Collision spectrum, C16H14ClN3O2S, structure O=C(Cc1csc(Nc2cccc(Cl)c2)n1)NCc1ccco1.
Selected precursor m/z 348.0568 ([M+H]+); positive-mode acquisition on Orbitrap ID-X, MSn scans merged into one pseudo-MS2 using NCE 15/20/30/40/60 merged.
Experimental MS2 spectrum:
mz_values = [53.0386,81.0334,188.0403,223.0092,237.0247,251.0039,263.0038,280.0305,303.0353,331.0300,348.0562]
intensity_values = [0.176,1.000,0.079,0.108,0.076,0.035,0.035,0.114,0.161,0.022,0.521]
assignment = ["C4H5+","C5H5O+","C10H8N2S+","C10H8ClN2S+","","C11H8ClN2OS+","C12H8ClN2OS+","C12H11ClN3OS+","","C16H12ClN2O2S+","C16H15ClN3O2S+"]
